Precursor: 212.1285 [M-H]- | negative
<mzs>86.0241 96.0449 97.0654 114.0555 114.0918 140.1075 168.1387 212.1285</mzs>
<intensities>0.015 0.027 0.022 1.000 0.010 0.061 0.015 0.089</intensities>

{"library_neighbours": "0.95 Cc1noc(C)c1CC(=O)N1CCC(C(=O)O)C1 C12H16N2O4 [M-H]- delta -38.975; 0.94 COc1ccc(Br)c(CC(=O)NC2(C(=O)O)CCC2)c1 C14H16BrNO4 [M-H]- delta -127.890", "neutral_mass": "213.1365", "candidate_formulas": "C11H19NO3 (-3.4 ppm)", "formula": "C11H19NO3", "fragments": "140.1075 C8H14NO-, 114.0555 C5H8NO2-", "smiles": "C(=O)(CC(C)(C)C)NC1(C(=O)O)CCC1", "instrument": "Orbitrap ID-X", "collision_energy": "30% (normalized)"}
